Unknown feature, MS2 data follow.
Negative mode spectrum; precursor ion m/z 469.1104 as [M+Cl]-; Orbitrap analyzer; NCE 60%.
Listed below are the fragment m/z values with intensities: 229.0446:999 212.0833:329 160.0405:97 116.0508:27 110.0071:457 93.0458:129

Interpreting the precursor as [M+Cl]- gives M = 469.1104 - 34.9694, i.e. 434.1410 Da.
113 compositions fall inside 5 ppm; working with C23H22N4O3S (-0.6 ppm; RDBE 15).
Taking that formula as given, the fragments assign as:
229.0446 C12H9N2OS-, loss of C11H13ClN2O2
160.0405 C9H6NO2-, loss of C14H16ClN3OS
110.0071 C5H4NS-, loss of C18H18ClN3O3
93.0458 C5H5N2-, loss of C18H17ClN2O3S
Thus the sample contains N-PHENYL-6-({2-[2-(PHENYLFORMAMIDO)ACETAMIDO]ETHYL}SULFANYL)PYRIDINE-3-CARBOXAMIDE (C23H22N4O3S), drawn as O=C(CNC(=O)c1ccccc1)NCCSc1ccc(C(=O)Nc2ccccc2)cn1.
